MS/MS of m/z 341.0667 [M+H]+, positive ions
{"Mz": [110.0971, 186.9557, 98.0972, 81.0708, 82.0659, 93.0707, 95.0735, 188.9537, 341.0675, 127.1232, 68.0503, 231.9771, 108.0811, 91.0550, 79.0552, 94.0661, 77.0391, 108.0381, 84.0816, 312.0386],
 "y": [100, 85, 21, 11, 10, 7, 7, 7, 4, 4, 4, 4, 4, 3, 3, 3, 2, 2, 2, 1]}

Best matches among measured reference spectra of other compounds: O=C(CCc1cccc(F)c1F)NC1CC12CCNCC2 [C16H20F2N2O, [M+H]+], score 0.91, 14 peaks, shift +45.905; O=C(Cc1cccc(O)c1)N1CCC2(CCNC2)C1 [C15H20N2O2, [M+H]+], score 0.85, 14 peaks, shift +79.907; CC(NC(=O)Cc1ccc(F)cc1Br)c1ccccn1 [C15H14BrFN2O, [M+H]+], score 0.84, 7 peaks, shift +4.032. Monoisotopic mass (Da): 340.0587. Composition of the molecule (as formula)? C15H18BrFN2O. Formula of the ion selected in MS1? C15H19BrFN2O+. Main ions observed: 186.9557 C7H5BrF+; 110.0971 C7H12N+; 98.0972 C6H12N+; 82.0659 C5H8N+; 81.0708 C6H9+. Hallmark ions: 77.0391 = phenyl. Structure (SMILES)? O=C(Cc1cc(F)ccc1Br)NC1CC12CCNCC2. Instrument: Bruker timsTOF Pro 2. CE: 40 eV. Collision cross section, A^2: 168.5.
